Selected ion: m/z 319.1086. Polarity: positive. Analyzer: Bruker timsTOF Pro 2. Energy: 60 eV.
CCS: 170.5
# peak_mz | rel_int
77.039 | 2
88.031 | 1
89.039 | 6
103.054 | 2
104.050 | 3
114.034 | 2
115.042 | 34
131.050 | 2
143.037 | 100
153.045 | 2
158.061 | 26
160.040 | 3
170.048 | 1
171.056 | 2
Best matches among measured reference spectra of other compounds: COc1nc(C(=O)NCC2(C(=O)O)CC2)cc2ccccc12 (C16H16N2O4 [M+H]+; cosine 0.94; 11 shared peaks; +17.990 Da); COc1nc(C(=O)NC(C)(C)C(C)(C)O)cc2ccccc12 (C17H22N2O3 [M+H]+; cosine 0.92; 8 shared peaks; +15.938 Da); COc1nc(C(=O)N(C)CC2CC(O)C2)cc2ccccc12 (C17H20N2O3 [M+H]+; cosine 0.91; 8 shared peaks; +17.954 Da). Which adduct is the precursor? [M+H-H2O]+. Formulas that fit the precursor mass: C17H21O5P (-2.3 ppm), C19H16N2O4 (+2.6 ppm), C9H23ClFN4O4P (-3.2 ppm), C13H17N6O3P (+5.7 ppm), C11H23F2O7P (-9.1 ppm); 81 CHNOPSFCl formulas within 10 ppm. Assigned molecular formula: C19H16N2O4. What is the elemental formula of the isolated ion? C19H15N2O3+. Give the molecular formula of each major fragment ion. 158.061 C10H8NO+, 143.037 C9H5NO+, 115.042 C8H5N+. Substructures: amide; benzene ring; pyridine. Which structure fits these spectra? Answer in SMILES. O=C(Cn1ccc(=O)c2ccccc21)NCc1ccc2c(c1)OCO2.
